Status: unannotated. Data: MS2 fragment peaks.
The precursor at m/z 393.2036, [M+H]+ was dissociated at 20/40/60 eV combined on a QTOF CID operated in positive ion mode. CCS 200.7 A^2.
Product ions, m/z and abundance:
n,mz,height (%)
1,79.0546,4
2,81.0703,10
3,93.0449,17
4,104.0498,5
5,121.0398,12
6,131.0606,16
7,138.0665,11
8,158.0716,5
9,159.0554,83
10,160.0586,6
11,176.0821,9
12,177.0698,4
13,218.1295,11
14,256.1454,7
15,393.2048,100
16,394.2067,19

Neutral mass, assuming [M+H]+: 393.2036 - 1.0073 = 392.1963 Da.
Note: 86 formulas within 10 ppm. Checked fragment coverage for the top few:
C21H24N6O2 +0.6 ppm, 89%
C18H25FN6O3 -2.3 ppm, 87%
C19H29N4O3P -3.6 ppm, 87%
C20H29ClN4O2 -4.0 ppm, 87%
Equal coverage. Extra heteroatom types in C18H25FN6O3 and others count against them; C21H24N6O2 stands (+0.6 ppm, RDBE 13).
With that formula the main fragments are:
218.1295 C12H16N3O+, loss of C9H9N3O
159.0554 C9H7N2O+, loss of C12H18N4O
138.0665 C6H8N3O+, loss of C15H17N3O
131.0606 C8H7N2+, loss of C13H18N4O2
121.0398 C6H5N2O+, loss of C15H20N4O
93.0449 C5H5N2+, loss of C16H20N4O2
81.0703 C6H9+, loss of C15H16N6O2
Product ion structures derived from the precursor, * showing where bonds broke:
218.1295 *C1CCCCC1NC(=O)c1cnc(C)cn1
159.0554 *C(=O)c1cn2ccc(C)cc2n1
138.0665 *NC(=O)c1cnc(C)cn1
131.0606 *c1cn2ccc(C)cc2n1
Structure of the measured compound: rac-5-methyl-N-[(1R,2R)-2-{7-methylimidazo[1,2-a]pyridine-2-amido}cyclohexyl]pyrazine-2-carboxamide, C21H24N6O2, Cc1ccn2cc(C(=O)NC3CCCCC3NC(=O)c3cnc(C)cn3)nc2c1.
